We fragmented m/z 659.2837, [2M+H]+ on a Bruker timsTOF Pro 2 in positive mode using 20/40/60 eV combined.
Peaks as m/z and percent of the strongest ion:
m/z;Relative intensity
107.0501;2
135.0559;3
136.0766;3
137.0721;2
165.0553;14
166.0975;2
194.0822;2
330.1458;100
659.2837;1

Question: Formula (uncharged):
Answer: C17H19N3O4
Question: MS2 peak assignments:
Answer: 330.1458 C17H20N3O4+; 165.0553 C9H9O3+; 135.0559 C7H7N2O+
Question: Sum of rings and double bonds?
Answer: 10
Question: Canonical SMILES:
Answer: c1nc(C)nc(C)c1C(=O)N(C)Cc1ccc(OCC(=O)O)cc1
Question: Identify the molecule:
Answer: 2-(4-{[1-(2,4-dimethylpyrimidin-5-yl)-N-methylformamido]methyl}phenoxy)acetic acid
